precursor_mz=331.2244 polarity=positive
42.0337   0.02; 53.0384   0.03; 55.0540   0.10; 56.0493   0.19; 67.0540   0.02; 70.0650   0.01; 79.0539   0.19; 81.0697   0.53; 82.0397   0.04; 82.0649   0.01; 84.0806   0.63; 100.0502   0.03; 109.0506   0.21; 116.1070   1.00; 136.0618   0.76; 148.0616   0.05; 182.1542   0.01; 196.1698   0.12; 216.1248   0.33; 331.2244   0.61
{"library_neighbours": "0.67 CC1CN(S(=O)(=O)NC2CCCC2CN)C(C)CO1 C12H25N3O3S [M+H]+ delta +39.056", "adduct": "[M+H]+", "formula": "C17H26N6O", "fragments": "216.1248 C11H14N5+, 136.0618 C5H6N5+, 116.1070 C6H14NO+, 84.0806 C5H10N+, 81.0697 C6H9+", "diagnostic_ions": "84.0806 = tetrahydropyridinium (piperidine type)", "smiles": "C1CC(OC)CCN1C1(CNc2cncc3ncnn23)CCCC1", "instrument": "Orbitrap ID-X", "collision_energy": "stepped or merged NCE 20/30/60"}
